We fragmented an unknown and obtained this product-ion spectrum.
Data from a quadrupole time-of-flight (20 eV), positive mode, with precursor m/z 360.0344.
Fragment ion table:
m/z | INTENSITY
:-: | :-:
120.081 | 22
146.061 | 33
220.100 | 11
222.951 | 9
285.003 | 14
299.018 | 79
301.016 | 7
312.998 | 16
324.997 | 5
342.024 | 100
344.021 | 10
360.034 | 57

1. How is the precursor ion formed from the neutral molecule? [M+H]+
2. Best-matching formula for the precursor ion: C16H15BrN3O2+
3. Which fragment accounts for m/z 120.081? C8H10N+
4. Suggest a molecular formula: C16H14BrN3O2
5. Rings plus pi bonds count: 11
6. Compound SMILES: O=C(NCc1cccc(CO)c1)c1c[nH]c2ncc(Br)cc12
